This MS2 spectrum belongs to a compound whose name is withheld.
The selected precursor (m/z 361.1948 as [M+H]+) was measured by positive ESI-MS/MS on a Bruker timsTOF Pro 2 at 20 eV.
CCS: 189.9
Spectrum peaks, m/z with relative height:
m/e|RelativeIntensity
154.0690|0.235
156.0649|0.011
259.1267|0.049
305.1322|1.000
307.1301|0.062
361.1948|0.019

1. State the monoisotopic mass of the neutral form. 360.1871
2. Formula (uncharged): C20H28N2O2S
3. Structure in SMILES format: CC(C)(C)OC(=O)C(NCc1csc(C(C)(C)C)n1)c1ccccc1
4. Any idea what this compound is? tert-butyl (2S)-2-{[(2-tert-butyl-1,3-thiazol-4-yl)methyl]amino}-2-phenylacetate
